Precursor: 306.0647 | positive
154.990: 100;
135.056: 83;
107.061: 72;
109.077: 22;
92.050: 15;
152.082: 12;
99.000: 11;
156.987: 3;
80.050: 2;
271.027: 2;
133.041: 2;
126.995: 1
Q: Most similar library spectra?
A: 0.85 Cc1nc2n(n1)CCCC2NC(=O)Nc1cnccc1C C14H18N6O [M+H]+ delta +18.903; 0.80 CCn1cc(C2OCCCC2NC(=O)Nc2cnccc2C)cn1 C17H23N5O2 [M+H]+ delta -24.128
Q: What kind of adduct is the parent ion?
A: [M+H]+
Q: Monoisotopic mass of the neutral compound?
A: 305.0567
Q: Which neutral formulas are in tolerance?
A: C14H12ClN3O3 (+2.3 ppm), C8H14ClF2N3O5 (-5.2 ppm), C12H9ClFN7 (-5.8 ppm), C15H7N5O3 (+8.3 ppm), C17H8FN3O2 (-8.6 ppm); 62 CHNOPSFCl formulas within 10 ppm
Q: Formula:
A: C14H12ClN3O3
Q: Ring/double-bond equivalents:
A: 10
Q: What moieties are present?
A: amide, phenol, urea, benzene ring, aryl chloride
Q: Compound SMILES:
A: NC(=O)Nc1ccc(NC(=O)c2c(O)cccc2Cl)cc1
Q: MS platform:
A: Bruker timsTOF Pro 2
Q: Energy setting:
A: 40 eV
Q: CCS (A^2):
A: 173.4
